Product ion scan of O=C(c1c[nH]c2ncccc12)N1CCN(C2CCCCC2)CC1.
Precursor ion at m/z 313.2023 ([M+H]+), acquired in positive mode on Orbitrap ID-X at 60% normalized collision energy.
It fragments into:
Low abundance (<5%): m/z 44.0494 [C2H6N+] 117.0445 [C7H5N2+]
Less abundant (5-30%): m/z 55.0541 [C4H7+] 83.0853 [C6H11+] 169.1698 [C10H21N2+]
Abundant (>30%): m/z 87.0914 [C4H11N2+] 145.0394 [C8H5N2O+]
